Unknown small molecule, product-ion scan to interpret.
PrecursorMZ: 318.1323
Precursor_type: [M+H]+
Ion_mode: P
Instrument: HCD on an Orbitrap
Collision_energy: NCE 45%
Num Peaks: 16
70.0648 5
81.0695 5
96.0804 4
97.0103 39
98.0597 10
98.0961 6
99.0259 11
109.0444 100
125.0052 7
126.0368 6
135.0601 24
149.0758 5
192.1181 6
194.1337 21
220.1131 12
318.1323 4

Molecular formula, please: C18H20FNOS. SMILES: C(C(=O)N1CCCCC(c2ccc(F)cc2)C1)c1cccs1.
